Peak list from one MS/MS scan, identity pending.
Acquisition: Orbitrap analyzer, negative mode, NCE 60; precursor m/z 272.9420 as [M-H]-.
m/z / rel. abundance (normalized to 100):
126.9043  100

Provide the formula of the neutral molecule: C9H7IO2
Please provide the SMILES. O=C(O)C12C3C4C1C1C2C3C41I
What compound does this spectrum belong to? 4-iodocubane-1-carboxylic acid
